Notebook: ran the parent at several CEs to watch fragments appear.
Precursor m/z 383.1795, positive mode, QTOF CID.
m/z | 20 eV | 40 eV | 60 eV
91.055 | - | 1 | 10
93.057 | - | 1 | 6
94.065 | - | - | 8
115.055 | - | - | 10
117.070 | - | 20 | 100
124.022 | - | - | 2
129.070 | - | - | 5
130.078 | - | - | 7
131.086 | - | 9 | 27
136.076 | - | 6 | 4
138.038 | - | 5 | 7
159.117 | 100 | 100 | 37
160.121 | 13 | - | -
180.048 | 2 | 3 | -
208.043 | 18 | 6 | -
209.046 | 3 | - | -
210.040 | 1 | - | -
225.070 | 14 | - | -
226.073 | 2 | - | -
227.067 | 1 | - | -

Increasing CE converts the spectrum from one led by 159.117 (C12H15+) to one led by 117.070 (C9H9+).
ADDUCT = [M+H]+
FRAGMENTS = 225.070 C10H13N2O2S+, 208.043 C10H10NO2S+, 159.117 C12H15+, 131.086 C10H11+, 117.070 C9H9+, 91.055 C7H7+
FORMULA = C22H26N2O2S
SMILES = CC(=O)Nc1ccc(SCC(=O)NC(C)c2ccc3c(c2)CCCC3)cc1
